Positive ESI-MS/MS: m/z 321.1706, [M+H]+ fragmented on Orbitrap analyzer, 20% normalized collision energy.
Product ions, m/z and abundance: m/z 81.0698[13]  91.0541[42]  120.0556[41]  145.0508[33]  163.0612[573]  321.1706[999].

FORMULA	C19H20N4O
SMILES	O=C(NCC1(Cc2ccccc2)CCC1)c1nccn2ccnc12
